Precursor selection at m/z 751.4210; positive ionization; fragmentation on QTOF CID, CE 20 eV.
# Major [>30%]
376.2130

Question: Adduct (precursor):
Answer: [2M+H]+
Question: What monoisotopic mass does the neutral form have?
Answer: 375.2059
Question: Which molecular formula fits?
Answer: C22H25N5O
Question: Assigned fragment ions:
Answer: 376.2130 C22H26N5O+
